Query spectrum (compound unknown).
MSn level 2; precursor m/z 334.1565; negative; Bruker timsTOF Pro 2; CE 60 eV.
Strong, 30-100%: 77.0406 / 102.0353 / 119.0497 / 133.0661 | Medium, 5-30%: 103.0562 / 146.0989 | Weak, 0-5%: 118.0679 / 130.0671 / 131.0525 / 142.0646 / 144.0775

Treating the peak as [M-H]- leaves a neutral of 334.1565 + 1.0073 = 335.1638 Da.
Considering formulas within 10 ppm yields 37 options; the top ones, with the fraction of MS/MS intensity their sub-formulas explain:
C20H21N3O2 +1.2 ppm, 100%
C15H24F3N3S -1.6 ppm, 100%
C17H22FN3O3 -2.2 ppm, 100%
Fragments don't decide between C20H21N3O2 and C15H24F3N3S here. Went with C20H21N3O2 (+1.2 ppm, RDBE 12).
Candidate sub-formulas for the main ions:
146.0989 C10H12N-, loss of C10H8N2O2
133.0661 C9H9O-, loss of C11H11N3O
131.0525 C9H7O-, loss of C11H13N3O
119.0497 C8H7O-, loss of C12H13N3O
103.0562 C8H7-, loss of C12H13N3O2
102.0353 C7H4N-, loss of C13H16N2O2
77.0406 C6H5-, loss of C14H15N3O2
It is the C20H21N3O2 compound drawn as CC1(c2ccccc2)CN(C(=O)NCc2cccc(C#N)c2)CCO1.
Stereochemical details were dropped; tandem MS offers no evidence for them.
